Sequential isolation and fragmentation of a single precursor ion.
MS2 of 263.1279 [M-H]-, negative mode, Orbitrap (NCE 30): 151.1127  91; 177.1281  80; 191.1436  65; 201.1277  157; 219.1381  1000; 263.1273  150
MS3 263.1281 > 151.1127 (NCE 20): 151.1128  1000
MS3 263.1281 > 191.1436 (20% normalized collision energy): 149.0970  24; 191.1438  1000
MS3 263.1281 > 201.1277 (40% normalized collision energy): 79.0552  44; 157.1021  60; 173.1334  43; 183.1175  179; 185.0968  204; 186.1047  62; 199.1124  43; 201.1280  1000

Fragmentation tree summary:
C15H19O4- -(C2O3)-> C13H19O-
C15H19O4- -(CH2O3)-> C14H17O-
Formula	C15H20O4
Class	Lipids and lipid-like molecules > Prenol lipids > Terpene lactones
Smiles	CC1=C2CC3OC3(C)CCC3OC3(C)CC2OC1=O
